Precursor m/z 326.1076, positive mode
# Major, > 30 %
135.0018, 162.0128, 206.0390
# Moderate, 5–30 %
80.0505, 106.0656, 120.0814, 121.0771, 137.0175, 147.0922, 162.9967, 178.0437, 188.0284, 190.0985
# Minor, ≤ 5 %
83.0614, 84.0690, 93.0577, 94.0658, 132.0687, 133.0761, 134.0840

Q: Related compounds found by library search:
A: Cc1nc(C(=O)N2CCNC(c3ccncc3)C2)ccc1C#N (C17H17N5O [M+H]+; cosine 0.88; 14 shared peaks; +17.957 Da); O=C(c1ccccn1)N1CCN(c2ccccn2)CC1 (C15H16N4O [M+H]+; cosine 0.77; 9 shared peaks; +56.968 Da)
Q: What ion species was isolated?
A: [M+H]+
Q: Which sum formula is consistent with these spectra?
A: C16H15N5OS
Q: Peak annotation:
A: 206.0390 C9H8N3OS+, 162.0128 C7H4N3S+, 135.0018 C6H3N2S+
Q: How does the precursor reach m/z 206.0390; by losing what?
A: C7H8N2
Q: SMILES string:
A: c1cnccc1C1CN(C(=O)c2ncnc3ccsc23)CCN1
Q: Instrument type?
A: Bruker timsTOF Pro 2
Q: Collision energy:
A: 40 eV
Q: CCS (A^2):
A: 177.7
